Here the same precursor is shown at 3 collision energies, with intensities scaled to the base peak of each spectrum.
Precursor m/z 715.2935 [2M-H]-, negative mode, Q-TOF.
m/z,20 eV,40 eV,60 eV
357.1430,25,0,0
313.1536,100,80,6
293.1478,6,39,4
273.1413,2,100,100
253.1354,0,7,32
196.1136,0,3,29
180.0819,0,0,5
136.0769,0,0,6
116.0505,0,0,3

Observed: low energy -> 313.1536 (C16H20F3N2O-) base peak; high energy -> 273.1413 (C16H18FN2O-) base peak.
1. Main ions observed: 357.1430 C17H20F3N2O3-; 313.1536 C16H20F3N2O-; 273.1413 C16H18FN2O-; 196.1136 C14H14N-
2. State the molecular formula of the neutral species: C17H21F3N2O3
3. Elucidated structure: CNC(=O)CC1CCN(C(C(=O)O)c2ccccc2C(F)(F)F)CC1
